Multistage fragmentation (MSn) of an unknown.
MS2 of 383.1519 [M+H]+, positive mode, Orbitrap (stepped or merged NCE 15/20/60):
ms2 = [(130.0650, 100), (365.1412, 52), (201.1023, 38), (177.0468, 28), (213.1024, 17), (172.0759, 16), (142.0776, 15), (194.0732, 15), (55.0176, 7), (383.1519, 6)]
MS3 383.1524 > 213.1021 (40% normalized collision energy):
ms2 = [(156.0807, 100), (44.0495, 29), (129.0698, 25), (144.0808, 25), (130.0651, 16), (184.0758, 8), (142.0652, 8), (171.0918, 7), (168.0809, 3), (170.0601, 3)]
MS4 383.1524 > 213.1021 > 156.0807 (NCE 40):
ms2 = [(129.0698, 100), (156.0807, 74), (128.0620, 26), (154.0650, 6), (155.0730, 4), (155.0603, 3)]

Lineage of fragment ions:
C22H24ClN2O2+ -(C9H11ClO)-> C13H13N2O+ -(C2H3NO)-> C11H10N+
1. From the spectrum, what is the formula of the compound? C22H23ClN2O2
2. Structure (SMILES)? C1(O)(c2ccc(Cl)cc2)CCN(C(=O)CCc2c[nH]c3ccccc23)CC1
